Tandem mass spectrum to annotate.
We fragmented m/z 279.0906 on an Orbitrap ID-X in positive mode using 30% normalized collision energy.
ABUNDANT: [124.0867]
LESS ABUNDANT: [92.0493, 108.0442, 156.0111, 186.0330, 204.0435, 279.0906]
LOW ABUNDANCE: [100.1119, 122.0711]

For [M+H]+ the neutral molecule weighs 279.0906 - 1.0073 = 278.0833.
Exam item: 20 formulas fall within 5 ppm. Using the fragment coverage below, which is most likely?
C12H14N4O2S -1.5 ppm, 88%
C7H15ClN8S +1.6 ppm, 64%
C9H12F2N4O4 +2.4 ppm, 69%
C10H8F2N8 -2.4 ppm, 82%
C8H17ClF2N2O4 -4.2 ppm, 20%
The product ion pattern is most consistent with C12H14N4O2S (mass error -1.5 ppm, RDBE 8).
Fragment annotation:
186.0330 C6H8N3O2S+, loss of C6H7N
156.0111 C6H6NO2S+, loss of C6H9N3
124.0867 C6H10N3+, loss of C6H5NO2S
92.0493 C6H6N+, loss of C6H9N3O2S
Compound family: Benzenoids > Benzene and substituted derivatives > Benzenesulfonamides
Result: Sulfisomidine | C12H14N4O2S | Cc1cc(NS(=O)(=O)c2ccc(N)cc2)nc(C)n1
